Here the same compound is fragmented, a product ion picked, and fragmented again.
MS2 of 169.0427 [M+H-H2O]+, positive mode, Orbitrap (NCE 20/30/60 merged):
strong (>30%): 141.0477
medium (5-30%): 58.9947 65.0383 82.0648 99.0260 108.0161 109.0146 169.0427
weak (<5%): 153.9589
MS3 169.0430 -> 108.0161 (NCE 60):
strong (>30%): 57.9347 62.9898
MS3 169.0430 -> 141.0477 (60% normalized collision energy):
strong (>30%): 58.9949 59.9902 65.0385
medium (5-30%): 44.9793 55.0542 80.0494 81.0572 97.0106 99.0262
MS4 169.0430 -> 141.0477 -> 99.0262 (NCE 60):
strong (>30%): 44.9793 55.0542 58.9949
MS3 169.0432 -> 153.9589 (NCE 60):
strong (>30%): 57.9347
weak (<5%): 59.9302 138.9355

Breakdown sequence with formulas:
C7H9N2OS+ -(CO)-> C6H9N2S+ -(CH2N2)-> C5H7S+
formula	C7H10N2O2S
smiles	CC(C)c1sc(N)nc1C(=O)O
name	2-amino-5-isopropylthiazole-4-carboxylic acid
